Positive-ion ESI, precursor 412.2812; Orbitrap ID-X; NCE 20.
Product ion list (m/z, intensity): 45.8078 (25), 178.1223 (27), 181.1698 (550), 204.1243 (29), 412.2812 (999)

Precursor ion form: [M+H]+
Neutral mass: 411.2747
Formula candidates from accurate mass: C27H35F2N (+0.4 ppm), C22H33N7O (-1.8 ppm), C19H39F2N3O2S (+2.0 ppm); 19 CHNOPSFCl formulas within 5 ppm
Neutral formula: C22H33N7O
Proposed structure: Cc1cc(C)nc(-n2nc(C)cc2NC(=O)CN2CCCC3(CCN(C)CC3)C2)n1
